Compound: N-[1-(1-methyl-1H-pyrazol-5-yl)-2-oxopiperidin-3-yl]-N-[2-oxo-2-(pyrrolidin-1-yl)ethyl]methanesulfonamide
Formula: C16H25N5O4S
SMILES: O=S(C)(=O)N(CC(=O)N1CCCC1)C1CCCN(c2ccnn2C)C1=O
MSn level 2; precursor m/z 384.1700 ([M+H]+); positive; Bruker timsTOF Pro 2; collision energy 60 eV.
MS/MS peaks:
# mz,I(rel),Annotation
207.124,11,C10H15N4O+
205.109,34,C10H13N4O+
193.109,55,C9H13N4O+
177.114,46,C9H13N4+
165.114,100,C8H13N4+
150.103,58,C8H12N3+
136.088,14,C7H10N3+
113.084,28,
110.071,28,C5H8N3+
99.056,11,
85.053,20,
82.066,13,C5H8N+
